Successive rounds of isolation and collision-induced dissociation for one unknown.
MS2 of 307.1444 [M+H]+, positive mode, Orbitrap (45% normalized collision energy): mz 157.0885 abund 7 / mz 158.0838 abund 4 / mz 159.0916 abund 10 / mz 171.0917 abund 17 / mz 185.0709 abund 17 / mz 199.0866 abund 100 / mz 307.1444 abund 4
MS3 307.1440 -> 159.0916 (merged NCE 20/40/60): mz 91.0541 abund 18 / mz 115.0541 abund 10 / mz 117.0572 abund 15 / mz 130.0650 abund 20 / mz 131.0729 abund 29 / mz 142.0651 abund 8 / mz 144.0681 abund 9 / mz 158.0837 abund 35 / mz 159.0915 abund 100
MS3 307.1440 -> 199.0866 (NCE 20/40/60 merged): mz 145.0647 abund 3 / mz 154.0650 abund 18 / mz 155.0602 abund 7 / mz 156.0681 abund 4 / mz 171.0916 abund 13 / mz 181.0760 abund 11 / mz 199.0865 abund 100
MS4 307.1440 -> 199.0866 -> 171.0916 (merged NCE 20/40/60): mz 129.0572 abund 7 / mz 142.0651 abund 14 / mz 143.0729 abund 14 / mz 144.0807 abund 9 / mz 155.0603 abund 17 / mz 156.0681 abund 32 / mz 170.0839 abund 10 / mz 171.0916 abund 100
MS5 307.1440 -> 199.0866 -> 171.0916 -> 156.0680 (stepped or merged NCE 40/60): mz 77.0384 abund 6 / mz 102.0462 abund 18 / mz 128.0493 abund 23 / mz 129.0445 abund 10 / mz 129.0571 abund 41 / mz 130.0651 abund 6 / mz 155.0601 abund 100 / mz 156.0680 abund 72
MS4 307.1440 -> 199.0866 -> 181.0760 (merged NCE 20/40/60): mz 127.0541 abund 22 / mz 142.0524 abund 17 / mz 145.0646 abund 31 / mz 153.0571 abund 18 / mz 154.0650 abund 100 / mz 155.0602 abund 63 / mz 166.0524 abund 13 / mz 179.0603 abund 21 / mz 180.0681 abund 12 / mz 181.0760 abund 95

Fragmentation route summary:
C19H19N2O2+ -(C9H8O2)-> C10H11N2+
C19H19N2O2+ -(C7H8O)-> C12H11N2O+ -(CO)-> C11H11N2+ -(CH3)-> C10H8N2+
C19H19N2O2+ -(C7H8O)-> C12H11N2O+ -(H2O)-> C12H9N2+
Q: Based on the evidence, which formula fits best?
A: C19H18N2O2
Q: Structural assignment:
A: Cc1cccc(OCC(=O)Nc2cccc3nc(C)ccc23)c1
